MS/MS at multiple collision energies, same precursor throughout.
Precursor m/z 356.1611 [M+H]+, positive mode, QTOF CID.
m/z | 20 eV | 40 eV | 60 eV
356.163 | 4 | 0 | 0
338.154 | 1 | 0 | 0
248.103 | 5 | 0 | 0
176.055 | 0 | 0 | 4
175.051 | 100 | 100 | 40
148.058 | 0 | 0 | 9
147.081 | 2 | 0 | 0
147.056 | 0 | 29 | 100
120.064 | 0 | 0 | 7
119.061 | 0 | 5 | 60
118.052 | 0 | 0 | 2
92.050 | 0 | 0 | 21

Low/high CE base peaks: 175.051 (C9H7N2O2+) / 147.056 (C8H7N2O+).
FRAGMENTS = 175.051 C9H7N2O2+; 147.056 C8H7N2O+; 119.061 C7H7N2+
FORMULA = C19H21N3O4
SMILES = Cc1cccc(OCC(O)CNC(=O)c2ccc3c(c2)[nH]c(=O)n3C)c1
